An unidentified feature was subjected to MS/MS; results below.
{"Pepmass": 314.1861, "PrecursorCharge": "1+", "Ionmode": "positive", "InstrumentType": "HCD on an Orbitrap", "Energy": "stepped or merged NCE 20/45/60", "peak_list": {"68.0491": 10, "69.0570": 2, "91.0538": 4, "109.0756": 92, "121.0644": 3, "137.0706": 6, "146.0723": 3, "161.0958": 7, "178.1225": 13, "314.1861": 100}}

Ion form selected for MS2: [M+H]+. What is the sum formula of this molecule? C18H23N3O2. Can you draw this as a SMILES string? COc1ccc(C2CCN(C(=O)Cc3c(C)n[nH]c3C)C2)cc1.
